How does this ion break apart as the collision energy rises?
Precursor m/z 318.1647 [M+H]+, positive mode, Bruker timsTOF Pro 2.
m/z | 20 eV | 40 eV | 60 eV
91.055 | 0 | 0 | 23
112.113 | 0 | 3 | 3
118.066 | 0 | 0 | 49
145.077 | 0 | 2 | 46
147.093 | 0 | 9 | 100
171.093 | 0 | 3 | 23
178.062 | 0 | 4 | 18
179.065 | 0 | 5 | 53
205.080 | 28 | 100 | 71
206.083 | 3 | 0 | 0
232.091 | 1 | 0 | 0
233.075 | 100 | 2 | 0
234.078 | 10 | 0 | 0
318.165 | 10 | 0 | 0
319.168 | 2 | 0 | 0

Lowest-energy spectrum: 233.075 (C12H13N2OS+) on top. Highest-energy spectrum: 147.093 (C9H11N2+) on top.
Which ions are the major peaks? 233.075 C12H13N2OS+, 205.080 C11H13N2S+, 179.065 C9H11N2S+, 147.093 C9H11N2+, 145.077 C9H9N2+, 118.066 C8H8N+
What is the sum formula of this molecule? C17H23N3OS
What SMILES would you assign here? Cc1nc(SC(C)C(=O)NC2CCCC2)c(C#N)c(C)c1C
